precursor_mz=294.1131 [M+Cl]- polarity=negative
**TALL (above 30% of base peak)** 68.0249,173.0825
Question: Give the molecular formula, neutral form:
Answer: C13H17N5O
Question: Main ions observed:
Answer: 173.0825 C9H9N4-, 68.0249 C2H2N3-
Question: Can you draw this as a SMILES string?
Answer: CC(CN)C(=O)Nc1cccc(Cn2cncn2)c1
Question: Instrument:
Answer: Orbitrap ID-X
Question: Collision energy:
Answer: 60% (normalized)
